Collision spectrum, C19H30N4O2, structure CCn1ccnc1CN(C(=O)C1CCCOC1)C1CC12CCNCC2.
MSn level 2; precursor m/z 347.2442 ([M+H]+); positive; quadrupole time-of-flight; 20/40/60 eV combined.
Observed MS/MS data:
81.045	20	C4H5N2+
97.076	9	C5H9N2+
98.060	5	C5H8NO+
109.076	100	C6H9N2+
110.097	8	C7H12N+
126.103	5	C6H12N3+
139.124	4	C8H15N2+
180.139	6	C11H18NO+
234.124	4	C12H16N3O2+
235.193	11	C13H23N4+
278.151	4
347.245	96	C19H31N4O2+
CCS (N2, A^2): 184.3
